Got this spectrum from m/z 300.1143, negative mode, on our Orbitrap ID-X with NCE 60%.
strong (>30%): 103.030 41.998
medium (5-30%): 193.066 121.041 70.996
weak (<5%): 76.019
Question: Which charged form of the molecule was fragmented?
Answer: [M-H]-
Question: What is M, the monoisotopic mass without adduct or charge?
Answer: 301.1215
Question: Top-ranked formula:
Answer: C19H15N3O
Question: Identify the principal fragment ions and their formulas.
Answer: 121.041 C6H5N2O-, 103.030 C6H3N2-, 41.998 CNO-
Question: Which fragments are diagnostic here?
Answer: 41.998 = cyanate
Question: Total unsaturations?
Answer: 14
Question: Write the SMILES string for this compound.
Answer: O=C(NN=Cc1ccc2c3c(cccc13)CC2)c1cccnc1
